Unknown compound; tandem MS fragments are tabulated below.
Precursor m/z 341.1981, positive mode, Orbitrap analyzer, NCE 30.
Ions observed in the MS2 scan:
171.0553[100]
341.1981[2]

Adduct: [M+H]+
Neutral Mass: 340.1899
Precursor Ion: C19H25N4O2+
Fragments: 171.0553 C10H7N2O+
Formula: C19H24N4O2
Rdbe: 10
Groups: amide; tertiary amine; benzene ring; piperidine; morpholine; pyrazole
Smiles: CCN1CCC2OCCN(C(=O)c3ccccc3-n3cccn3)C2C1
